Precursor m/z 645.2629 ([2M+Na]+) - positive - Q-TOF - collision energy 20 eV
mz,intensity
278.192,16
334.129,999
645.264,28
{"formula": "C16H17N5O2"}
